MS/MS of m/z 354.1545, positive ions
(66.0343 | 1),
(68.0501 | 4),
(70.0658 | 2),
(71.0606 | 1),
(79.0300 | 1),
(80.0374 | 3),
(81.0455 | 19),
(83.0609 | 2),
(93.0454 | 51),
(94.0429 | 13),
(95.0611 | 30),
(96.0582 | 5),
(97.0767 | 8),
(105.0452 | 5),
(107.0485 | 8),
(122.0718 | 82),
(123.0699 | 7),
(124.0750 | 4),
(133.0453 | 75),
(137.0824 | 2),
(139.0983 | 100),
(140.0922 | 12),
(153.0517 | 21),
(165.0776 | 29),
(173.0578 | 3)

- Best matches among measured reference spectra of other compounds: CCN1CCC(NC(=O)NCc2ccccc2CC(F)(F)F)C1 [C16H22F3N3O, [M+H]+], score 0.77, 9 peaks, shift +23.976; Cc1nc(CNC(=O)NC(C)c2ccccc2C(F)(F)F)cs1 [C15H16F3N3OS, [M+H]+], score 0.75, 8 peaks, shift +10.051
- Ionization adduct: [M+H]+
- Monoisotopic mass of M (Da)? 353.1463
- What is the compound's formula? C16H18F3N5O
- Give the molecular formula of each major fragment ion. 139.0983 C6H11N4+; 133.0453 C9H6F+; 122.0718 C6H8N3+
- Compound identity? 3-[4-(dimethylamino)pyrimidin-2-yl]-1-{[2-(2,2,2-trifluoroethyl)phenyl]methyl}urea
- Inferred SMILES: CN(C)c1ccnc(NC(=O)NCc2ccccc2CC(F)(F)F)n1
- Which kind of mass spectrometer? Bruker timsTOF Pro 2
- Energy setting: 60 eV
- CCS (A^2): 180.8
